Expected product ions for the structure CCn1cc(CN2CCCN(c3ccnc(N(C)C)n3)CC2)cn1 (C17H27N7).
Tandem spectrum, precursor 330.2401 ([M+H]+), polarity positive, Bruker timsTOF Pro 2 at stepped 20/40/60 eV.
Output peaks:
m/z 81.045;39.5[C4H5N2+] 108.056;2.2[C5H6N3+] 109.076;100.0[C6H9N2+] 122.072;4.2[C6H8N3+] 123.079;2.6[C6H9N3+] 124.087;2.7[C6H10N3+] 134.071;2.7[C7H8N3+] 151.099;6.3[C7H11N4+] 162.103;27.1[C9H12N3+] 165.114;4.0[C8H13N4+] 220.156;8.3[C11H18N5+] 328.223;4.5 330.240;69.5[C17H28N7+]
